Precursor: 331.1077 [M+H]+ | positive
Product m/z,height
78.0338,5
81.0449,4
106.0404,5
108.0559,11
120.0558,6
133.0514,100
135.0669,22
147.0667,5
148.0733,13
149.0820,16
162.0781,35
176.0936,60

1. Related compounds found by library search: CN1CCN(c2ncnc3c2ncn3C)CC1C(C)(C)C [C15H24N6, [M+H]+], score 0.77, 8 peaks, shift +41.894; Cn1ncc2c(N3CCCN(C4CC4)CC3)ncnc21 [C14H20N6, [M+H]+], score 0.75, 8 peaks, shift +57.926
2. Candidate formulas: C15H15ClN6O (+2.5 ppm), C15H20FO5P (-8.5 ppm), C16H18N4S2 (+9.5 ppm); 77 CHNOPSFCl formulas within 10 ppm
3. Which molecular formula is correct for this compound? C15H15ClN6O
4. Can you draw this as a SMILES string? CN(CC(=O)Nc1ccc(Cl)cc1)c1ncnc2c1cnn2C
5. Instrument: Bruker timsTOF Pro 2
6. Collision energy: 60 eV
7. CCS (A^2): 181.5
